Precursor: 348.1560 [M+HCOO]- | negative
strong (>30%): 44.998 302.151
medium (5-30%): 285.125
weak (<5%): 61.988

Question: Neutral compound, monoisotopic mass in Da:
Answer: 303.1583
Question: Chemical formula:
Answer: C16H21N3O3
Question: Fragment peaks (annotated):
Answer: 302.151 C16H20N3O3-; 285.125 C16H17N2O3-
Question: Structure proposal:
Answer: NC(=O)NC1(C(=O)N2CCC(c3ccc(O)cc3)CC2)CC1
Question: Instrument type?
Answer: Orbitrap ID-X
Question: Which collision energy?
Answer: NCE 15
